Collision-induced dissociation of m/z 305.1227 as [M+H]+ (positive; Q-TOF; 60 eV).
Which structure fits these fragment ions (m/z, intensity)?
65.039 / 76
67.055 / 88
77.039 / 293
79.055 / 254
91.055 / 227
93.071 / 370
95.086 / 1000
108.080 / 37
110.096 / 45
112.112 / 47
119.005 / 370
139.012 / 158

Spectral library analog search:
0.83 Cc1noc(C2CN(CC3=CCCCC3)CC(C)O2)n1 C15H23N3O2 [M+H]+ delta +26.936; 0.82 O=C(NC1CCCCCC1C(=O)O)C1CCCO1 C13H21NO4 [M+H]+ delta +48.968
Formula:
C12H15F3N4O2
Substructure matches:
urea; trifluoromethyl
Write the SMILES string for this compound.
O=C(NCc1nc(C(F)(F)F)no1)NC1CCC=CCC1
